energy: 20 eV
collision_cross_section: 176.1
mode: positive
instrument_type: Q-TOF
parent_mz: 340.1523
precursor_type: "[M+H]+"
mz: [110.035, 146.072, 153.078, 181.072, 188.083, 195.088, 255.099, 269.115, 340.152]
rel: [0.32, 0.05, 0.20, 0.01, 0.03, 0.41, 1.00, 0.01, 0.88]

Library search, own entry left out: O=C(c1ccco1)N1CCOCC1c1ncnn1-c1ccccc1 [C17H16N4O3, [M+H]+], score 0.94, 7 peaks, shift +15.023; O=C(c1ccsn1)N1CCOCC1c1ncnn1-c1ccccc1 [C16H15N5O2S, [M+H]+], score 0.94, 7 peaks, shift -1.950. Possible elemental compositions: C18H20F3NO2 (+1.2 ppm), C16H17N7O2 (+1.9 ppm), C15H24F3NO2S (-8.7 ppm), C13H18F5N5 (-9.5 ppm); 51 CHNOPSFCl formulas within 10 ppm. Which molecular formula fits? C16H17N7O2. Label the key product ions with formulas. 195.088 C8H11N4O2+; 153.078 C6H9N4O+; 110.035 C4H4N3O+. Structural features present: amide; benzene ring; morpholine. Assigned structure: Cn1cnc(C(=O)N2CCOCC2c2ncnn2-c2ccccc2)n1.
